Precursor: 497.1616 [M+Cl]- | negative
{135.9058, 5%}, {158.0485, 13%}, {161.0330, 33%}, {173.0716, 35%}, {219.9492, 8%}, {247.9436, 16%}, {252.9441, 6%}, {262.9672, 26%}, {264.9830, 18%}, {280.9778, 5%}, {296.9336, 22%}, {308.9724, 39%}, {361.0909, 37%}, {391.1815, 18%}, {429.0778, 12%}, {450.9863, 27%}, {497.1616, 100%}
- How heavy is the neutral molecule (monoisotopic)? 462.1930
- Molecular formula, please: C25H26F4N2O2
- Assign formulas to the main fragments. 391.1815 C24H24FN2O2-
- What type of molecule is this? Organoheterocyclic compounds > Quinolines and derivatives > Aminoquinolines and derivatives
- Compound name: Mapracorat
- Top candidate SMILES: Cc1ccc2c(NCC(O)(CC(C)(C)c3cc(F)cc4c3OCC4)C(F)(F)F)cccc2n1
- Instrument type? Orbitrap ID-X, MSn scans merged into one pseudo-MS2
- CE: merged NCE 15/20/40/60
